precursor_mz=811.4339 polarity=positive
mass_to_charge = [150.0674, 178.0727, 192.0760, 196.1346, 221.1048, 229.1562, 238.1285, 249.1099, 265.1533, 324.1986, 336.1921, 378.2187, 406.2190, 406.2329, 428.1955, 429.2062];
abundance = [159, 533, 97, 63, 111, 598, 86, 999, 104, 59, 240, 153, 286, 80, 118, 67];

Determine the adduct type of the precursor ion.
[2M+H]+
Calculate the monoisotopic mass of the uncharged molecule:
405.2125
Which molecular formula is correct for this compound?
C18H27N7O4
What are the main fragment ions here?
249.1099 C10H13N6O2+, 229.1562 C11H21N2O3+, 178.0727 C7H8N5O+
Sum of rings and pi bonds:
9
Output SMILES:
CCOC(=O)C1CCN(C(=O)CN(C)C(=O)C2=C(C)N(C)c3nnnn3C2)CC1
MS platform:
Bruker timsTOF Pro 2
Collision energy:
40 eV
CCS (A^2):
269.1
